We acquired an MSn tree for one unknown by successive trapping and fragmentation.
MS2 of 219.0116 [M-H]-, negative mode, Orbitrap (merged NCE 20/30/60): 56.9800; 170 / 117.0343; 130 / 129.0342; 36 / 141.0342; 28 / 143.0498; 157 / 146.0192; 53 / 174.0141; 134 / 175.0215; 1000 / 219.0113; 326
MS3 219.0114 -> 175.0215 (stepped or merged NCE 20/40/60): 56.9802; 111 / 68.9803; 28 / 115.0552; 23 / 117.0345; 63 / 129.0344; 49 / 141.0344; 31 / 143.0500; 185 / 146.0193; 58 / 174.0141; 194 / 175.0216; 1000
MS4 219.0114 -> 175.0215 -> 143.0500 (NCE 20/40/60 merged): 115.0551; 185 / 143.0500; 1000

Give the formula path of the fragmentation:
C11H7O3S- -(CO2)-> C10H7OS- -(S)-> C10H7O-
formula: C11H8O3S
smiles: O=C(O)c1ccc(-c2ccc(O)cc2)s1
